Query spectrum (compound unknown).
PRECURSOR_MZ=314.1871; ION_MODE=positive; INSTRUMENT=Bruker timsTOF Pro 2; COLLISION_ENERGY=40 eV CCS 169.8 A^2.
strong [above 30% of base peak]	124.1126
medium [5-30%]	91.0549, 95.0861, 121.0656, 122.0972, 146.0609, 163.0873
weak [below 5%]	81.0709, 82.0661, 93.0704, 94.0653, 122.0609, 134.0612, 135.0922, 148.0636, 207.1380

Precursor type [M+H]+; M(neutral) = 314.1871 - 1.0073 = 313.1798 Da.
Taking C18H23N3O2 from the 25 candidates at 10 ppm (+2.5 ppm error, RDBE 9).
Fragment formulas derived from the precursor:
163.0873 C9H11N2O+, loss of C9H13NO
146.0609 C9H8NO+, loss of C9H16N2O
135.0922 C8H11N2+, loss of C10H13NO2
124.1126 C8H14N+, loss of C10H10N2O2
122.0972 C8H12N+, loss of C10H12N2O2
121.0656 C8H9O+, loss of C10H15N3O
95.0861 C7H11+, loss of C11H13N3O2
93.0704 C7H9+, loss of C11H15N3O2
91.0549 C7H7+, loss of C11H17N3O2
Fragment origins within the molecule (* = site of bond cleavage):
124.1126 *C12CCCCC1NCC2
122.0972 *C12CCCCC1NCC2
121.0656 *COc1ccccc1C
93.0704 *c1ccccc1C
With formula C18H23N3O2, the structure that explains the spectrum is Cc1ccccc1OCc1noc(C23CCCCC2NCC3)n1.
